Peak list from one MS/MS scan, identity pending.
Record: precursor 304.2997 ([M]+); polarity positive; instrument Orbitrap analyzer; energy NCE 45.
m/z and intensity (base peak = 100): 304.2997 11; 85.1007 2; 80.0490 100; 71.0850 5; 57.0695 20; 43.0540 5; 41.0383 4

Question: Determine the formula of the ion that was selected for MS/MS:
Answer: C21H38N+
Question: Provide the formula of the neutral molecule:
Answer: C21H38N+
Question: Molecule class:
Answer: Pyridinium derivatives
Question: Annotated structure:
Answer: C(CCCC)CCCCCCCCCCC[n+]1ccccc1
Question: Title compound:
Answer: Cetylpyridinium
